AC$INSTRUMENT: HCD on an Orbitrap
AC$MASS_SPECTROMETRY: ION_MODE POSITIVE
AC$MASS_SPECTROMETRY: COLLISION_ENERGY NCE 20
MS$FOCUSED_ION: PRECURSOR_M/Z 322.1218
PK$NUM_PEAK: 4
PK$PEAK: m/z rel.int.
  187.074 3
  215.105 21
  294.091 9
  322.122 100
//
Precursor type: [M+H]+
Candidate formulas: C15H19N3O3S (-0.6 ppm), C10H22F3N3OS2 (-3.5 ppm), C16H20NO4P (+4.8 ppm); 28 CHNOPSFCl formulas within 5 ppm
Assigned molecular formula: C15H19N3O3S
Annotate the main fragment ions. 294.091 C13H16N3O3S+, 215.105 C12H13N3O+
Rings/DBs: 8
functional_groups: aniline nitrogen; sulfonamide; benzene ring
Output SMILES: c1ccc(-c2ccc(OCC)nn2)cc1NS(=O)(=O)CCC
